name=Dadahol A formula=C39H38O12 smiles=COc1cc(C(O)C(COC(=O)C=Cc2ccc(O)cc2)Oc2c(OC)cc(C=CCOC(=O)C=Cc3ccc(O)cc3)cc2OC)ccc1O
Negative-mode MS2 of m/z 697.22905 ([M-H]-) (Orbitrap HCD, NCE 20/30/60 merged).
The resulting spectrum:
mz = { 163.04001, 162.03219, 145.02941, 134.03713, 119.04999, 118.04224, 117.03431 };
intensity = { 0.85, 0.05, 0.35, 0.03, 1.00, 0.03, 0.14 };
annotation = ["C9H7O3-", "C9H6O3-", "C9H5O2-", "C8H6O2-", "C8H7O-", "C8H6O-", "C8H5O-"]
